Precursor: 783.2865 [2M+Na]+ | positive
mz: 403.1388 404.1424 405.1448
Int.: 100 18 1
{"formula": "C20H20N4O4", "rdbe": "13", "instrument": "Bruker timsTOF Pro 2", "collision_energy": "60 eV", "ccs": "272.8"}
